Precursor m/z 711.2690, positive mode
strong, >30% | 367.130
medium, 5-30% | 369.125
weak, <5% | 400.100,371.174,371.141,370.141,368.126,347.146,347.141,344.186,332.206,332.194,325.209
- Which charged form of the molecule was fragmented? [2M+Na]+
- Write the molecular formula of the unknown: C18H21ClN4O
- Instrument: Bruker timsTOF Pro 2
- Collision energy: 40 eV
- Collision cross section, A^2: 256.0
